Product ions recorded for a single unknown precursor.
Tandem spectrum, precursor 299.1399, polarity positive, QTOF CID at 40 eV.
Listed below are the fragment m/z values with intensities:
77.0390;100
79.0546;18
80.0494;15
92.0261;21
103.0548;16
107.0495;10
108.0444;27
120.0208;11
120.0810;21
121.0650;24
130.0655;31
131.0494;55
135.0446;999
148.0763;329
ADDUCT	[M+H]+
NEUTRAL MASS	298.1317
FORMULA	C17H18N2O3
RDBE	10
GROUPS	amide, methoxy, benzene ring, pyridine
SMILES	COc1ccccc1C(=O)NC1CCOC1c1cccnc1
